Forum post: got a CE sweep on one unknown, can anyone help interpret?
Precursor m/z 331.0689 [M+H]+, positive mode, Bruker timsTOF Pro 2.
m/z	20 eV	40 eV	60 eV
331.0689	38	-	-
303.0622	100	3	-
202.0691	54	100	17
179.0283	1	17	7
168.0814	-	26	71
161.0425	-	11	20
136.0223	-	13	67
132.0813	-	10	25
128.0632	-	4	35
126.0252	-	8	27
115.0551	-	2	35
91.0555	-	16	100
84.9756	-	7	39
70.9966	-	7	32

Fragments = 202.0691 C12H12NS+, 126.0252 C5H6N2S+, 91.0555 C7H7+
Formula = C15H14N4OS2
Smiles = O=C(NCc1csc(CCc2ccccc2)n1)c1csnn1
